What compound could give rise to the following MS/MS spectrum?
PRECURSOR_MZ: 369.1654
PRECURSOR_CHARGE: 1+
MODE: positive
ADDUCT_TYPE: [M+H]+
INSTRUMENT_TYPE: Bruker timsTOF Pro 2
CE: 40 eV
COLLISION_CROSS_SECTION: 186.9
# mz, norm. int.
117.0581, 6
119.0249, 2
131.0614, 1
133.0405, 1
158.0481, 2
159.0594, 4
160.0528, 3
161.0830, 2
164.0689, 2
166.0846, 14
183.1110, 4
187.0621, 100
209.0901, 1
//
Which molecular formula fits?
C16H19F3N6O
Which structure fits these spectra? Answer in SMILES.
O=C(NCC1CCN(CC(F)(F)F)C1)Nc1ccc(-n2cccn2)nc1
Proper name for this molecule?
1-[6-(1H-pyrazol-1-yl)pyridin-3-yl]-3-{[1-(2,2,2-trifluoroethyl)pyrrolidin-3-yl]methyl}urea
